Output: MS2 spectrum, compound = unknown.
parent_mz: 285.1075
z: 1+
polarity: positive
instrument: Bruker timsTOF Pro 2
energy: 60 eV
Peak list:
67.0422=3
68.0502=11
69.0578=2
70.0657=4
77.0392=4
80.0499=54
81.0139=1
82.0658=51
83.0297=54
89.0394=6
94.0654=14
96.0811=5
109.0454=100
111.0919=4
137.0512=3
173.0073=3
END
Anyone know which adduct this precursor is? [M+H]+. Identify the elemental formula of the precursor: C13H18FN2O2S+. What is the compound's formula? C13H17FN2O2S. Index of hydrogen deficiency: 6. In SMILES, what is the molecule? N1(S(=O)(=O)c2c(C)cccc2F)CCC2CNCC21.
